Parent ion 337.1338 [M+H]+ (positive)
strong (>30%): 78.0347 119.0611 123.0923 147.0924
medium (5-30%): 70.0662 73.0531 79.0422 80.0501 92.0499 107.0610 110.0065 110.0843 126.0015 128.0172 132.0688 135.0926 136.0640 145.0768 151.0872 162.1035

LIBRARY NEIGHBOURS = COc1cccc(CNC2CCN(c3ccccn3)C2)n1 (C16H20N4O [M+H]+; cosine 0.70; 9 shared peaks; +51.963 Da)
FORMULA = C15H20N4O3S
FRAGMENTS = 147.0924 C9H11N2+, 123.0923 C7H11N2+, 119.0611 C7H7N2+, 79.0422 C5H5N+, 78.0347 C5H4N+
SMILES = COC1CC(c2nc(C)c(C)[nH]2)N(S(=O)(=O)c2ccccn2)C1
NAME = 2-{[(2S,4R)-2-(4,5-dimethyl-1H-imidazol-2-yl)-4-methoxypyrrolidin-1-yl]sulfonyl}pyridine
INSTRUMENT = Bruker timsTOF Pro 2
COLLISION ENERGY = 60 eV
CCS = 173.1
